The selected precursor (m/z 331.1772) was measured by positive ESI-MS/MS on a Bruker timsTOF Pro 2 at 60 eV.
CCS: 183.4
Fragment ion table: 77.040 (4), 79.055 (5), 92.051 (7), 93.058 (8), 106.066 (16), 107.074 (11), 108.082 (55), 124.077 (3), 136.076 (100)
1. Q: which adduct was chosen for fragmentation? [M+H]+
2. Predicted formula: C17H22N4O3
3. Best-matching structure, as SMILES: Cc1ccc(CNC(=O)c2n[nH]c3c2CC(C)OC3C)c(=O)n1C
